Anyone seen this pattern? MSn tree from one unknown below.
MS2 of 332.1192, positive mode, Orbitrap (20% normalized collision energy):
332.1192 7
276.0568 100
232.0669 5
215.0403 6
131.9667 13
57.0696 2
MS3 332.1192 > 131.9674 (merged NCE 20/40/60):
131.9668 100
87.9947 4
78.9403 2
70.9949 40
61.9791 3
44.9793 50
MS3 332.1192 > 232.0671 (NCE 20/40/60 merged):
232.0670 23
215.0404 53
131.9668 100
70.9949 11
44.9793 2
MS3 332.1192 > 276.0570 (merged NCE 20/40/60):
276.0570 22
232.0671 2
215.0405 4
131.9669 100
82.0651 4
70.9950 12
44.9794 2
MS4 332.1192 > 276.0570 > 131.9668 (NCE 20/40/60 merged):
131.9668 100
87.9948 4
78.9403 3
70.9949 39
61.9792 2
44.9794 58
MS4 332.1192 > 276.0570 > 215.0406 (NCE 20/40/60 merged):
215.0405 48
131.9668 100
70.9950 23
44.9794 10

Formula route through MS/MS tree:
C14H23ClN3O2S+ -(C10H20N2O2)-> C4H3ClNS+
C14H23ClN3O2S+ -(C5H8O2)-> C9H15ClN3S+
C14H23ClN3O2S+ -(C4H8)-> C10H15ClN3O2S+ -(C6H12N2O2)-> C4H3ClNS+
C14H23ClN3O2S+ -(C4H8)-> C10H15ClN3O2S+ -(CH3NO2)-> C9H12ClN2S+
Determine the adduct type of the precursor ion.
[M+H]+
Molecular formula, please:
C14H22ClN3O2S
Structural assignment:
CC(C)(C)OC(=O)NC1CCN(Cc2cnc(Cl)s2)CC1
